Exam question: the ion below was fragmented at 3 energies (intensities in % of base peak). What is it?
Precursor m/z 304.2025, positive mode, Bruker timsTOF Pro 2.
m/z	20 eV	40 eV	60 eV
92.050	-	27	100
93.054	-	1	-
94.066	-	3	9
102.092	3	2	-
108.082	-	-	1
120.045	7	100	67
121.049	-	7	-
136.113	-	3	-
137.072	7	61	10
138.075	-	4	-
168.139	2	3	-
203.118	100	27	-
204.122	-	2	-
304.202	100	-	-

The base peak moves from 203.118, C12H15N2O+, at the lowest energy to 92.050, C6H6N+, at the highest.
adduct: [M+H]+
fragments: 203.118 C12H15N2O+, 137.072 C7H9N2O+, 120.045 C7H6NO+, 92.050 C6H6N+
formula: C17H25N3O2
smiles: COC1CCN(C2CCCC2NC(=O)c2cnccc2C)C1
